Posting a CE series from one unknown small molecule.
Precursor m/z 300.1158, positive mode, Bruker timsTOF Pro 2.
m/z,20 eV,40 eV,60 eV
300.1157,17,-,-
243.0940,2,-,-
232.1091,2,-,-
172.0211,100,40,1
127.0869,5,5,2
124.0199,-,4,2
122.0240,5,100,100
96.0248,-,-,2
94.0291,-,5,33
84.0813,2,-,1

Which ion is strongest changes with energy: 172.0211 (C7H4F2NO2+) at the low end, 122.0240 (C6H4NO2+) at the high end.
adduct: [M+H]+
formula: C13H15F2N3O3
smiles: CCN(C(=O)c1ccc(OC(F)F)nc1)C1CCNC1=O
name: 6-(difluoromethoxy)-N-ethyl-N-(2-oxopyrrolidin-3-yl)pyridine-3-carboxamide
